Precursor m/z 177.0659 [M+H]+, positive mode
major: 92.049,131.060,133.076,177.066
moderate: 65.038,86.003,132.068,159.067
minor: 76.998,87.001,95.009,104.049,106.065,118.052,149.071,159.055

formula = C9H8N2O2
precursor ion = C9H9N2O2+
fragments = 133.076 C8H9N2+, 132.068 C8H8N2+, 131.060 C8H7N2+
neutral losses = CO2 (carbon dioxide) to 133.076; CH2O2 (formic acid (or H2O + CO)) to 131.060
smiles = Cn1cnc2cc(C(=O)O)ccc21
instrument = Orbitrap ID-X
collision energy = 45% (normalized)
